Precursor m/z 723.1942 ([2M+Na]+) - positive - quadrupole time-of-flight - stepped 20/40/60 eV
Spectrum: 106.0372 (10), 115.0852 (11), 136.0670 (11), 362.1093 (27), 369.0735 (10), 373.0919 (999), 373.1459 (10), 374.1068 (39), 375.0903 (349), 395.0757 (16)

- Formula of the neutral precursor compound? C17H19ClN2O4
- Precursor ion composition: C34H38Cl2N4NaO8+
- Functional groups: carboxylic acid, amide, benzene ring, indole, aryl chloride
- Identify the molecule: 2-[2-(5-chloro-1H-indol-3-yl)acetamido]-2-(oxan-3-yl)acetic acid
- Suggested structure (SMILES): O=C(Cc1c[nH]c2ccc(Cl)cc12)NC(C(=O)O)C1CCCOC1
